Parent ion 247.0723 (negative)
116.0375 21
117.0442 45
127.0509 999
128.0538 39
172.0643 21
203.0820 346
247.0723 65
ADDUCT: [M-H]-
NEUTRAL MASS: 248.0797
CANDIDATE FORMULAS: C10H14F2N2OS (+0.3 ppm), C12H12N2O4 (-0.5 ppm), C12H15ClF2O (+6.6 ppm), C11H15F2O2P (+7.3 ppm), C6H14F2N2O6 (-9.7 ppm); 19 CHNOPSFCl formulas within 10 ppm
FORMULA: C12H12N2O4
FRAGMENTS: 203.0820 C11H11N2O2-; 127.0509 C5H7N2O2-; 117.0442 C7H5N2-
GROUPS: carboxylic acid, methoxy, benzene ring
SMILES: O=C(O)c1ccc(-c2noc(CCOC)n2)cc1
INSTRUMENT: Bruker timsTOF Pro 2
COLLISION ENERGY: 20 eV
CCS: 178.1
